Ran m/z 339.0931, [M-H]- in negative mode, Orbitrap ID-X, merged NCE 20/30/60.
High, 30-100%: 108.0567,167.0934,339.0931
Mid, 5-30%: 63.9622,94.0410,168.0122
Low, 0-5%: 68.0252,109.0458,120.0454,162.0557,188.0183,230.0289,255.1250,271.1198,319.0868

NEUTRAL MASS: 340.1005
FORMULA: C14H17FN4O3S
RDBE: 8
NAME: 1-(2-fluorophenyl)-N-{[(2R,5S)-5-(1H-1,2,4-triazol-5-yl)oxolan-2-yl]methyl}methanesulfonamide
SMILES: O=S(=O)(Cc1ccccc1F)NCC1CCC(c2ncn[nH]2)O1
